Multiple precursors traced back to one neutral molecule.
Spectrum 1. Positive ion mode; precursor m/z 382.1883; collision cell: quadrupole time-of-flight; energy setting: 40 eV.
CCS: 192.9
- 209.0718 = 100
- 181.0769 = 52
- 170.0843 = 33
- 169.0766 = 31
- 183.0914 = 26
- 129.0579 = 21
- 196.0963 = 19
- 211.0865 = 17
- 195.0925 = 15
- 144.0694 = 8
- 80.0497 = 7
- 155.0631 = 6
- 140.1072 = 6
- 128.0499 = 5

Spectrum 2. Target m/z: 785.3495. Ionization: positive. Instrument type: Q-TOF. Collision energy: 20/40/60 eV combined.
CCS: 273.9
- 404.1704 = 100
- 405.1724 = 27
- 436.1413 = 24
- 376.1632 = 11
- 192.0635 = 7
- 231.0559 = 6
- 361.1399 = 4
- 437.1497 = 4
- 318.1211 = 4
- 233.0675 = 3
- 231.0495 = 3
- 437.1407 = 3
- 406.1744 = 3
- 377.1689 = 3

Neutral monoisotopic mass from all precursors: 381.1810 from 382.1883 as [M+H]+; 381.1801 from 785.3495 as [2M+Na]+.
Question: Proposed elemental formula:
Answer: C20H23N5O3
Question: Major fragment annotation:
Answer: from the [2M+Na]+ precursor, 404.1704 C20H23N5NaO3+
Question: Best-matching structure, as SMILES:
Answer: COCC1CC(OC)CN1C(=O)c1nnn(-c2cccc3cccnc23)c1C
Question: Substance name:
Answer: 8-{4-[(2S,4S)-4-methoxy-2-(methoxymethyl)pyrrolidine-1-carbonyl]-5-methyl-1H-1,2,3-triazol-1-yl}quinoline
